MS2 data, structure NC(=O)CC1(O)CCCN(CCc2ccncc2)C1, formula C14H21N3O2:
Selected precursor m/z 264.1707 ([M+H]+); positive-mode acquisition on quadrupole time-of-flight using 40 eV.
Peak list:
{"peakList": [[81.071, 12, "C6H9+"], [82.066, 12, "C5H8N+"], [96.082, 29, "C6H10N+"], [106.066, 33, "C7H8N+"], [108.082, 26, "C7H10N+"], [109.089, 13, "C7H11N+"], [112.077, 65, "C6H10NO+"], [124.077, 37, "C7H10NO+"], [136.076, 85, "C8H10NO+"], [153.104, 100, "C8H13N2O+"], [171.114, 63, "C8H15N2O2+"], [201.140, 62, "C13H17N2+"]]}
